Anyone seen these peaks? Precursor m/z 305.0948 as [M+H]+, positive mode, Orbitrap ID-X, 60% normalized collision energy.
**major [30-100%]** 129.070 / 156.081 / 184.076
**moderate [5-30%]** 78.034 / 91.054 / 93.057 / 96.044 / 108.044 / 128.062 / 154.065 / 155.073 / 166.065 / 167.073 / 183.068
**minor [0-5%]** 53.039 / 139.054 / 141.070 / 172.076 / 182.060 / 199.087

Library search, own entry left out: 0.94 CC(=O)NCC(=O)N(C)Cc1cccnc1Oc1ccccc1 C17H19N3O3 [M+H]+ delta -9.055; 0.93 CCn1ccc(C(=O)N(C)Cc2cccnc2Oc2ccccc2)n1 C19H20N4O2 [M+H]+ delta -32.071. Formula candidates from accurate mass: C13H18FO5P (-0.2 ppm), C11H20F3O2PS (+0.5 ppm), C15H16N2O3S (-2.1 ppm), C7H18ClFN6O2S (-3.0 ppm), C16H17O4P (+3.5 ppm); 29 CHNOPSFCl formulas within 5 ppm. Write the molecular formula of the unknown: C15H16N2O3S. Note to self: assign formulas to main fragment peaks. 184.076 C12H10NO+, 183.068 C12H9NO+, 166.065 C12H8N+, 156.081 C11H10N+, 96.044 C5H6NO+. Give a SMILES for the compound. O=S(=O)(NCc1cccnc1Oc1ccccc1)C1CC1. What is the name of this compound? N-[(2-PHENOXYPYRIDIN-3-YL)METHYL]CYCLOPROPANESULFONAMIDE.
